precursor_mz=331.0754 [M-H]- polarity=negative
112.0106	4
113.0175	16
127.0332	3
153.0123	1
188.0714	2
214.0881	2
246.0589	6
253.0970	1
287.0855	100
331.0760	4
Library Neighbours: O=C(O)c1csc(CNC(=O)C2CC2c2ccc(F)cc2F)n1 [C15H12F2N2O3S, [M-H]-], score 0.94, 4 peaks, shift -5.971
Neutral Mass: 332.0831
Formula: C16H16N2O4S
Neutral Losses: CO2 (carbon dioxide) to 287.0855
Groups: carboxylic acid, amide, methoxy, benzene ring, thiazole
Smiles: COc1ccccc1C1CC1C(=O)NCc1nc(C(=O)O)cs1
Name: 2-({[2-(2-methoxyphenyl)cyclopropyl]formamido}methyl)-1,3-thiazole-4-carboxylic acid
Instrument: Bruker timsTOF Pro 2
Collision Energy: 20 eV
Ccs: 188.5
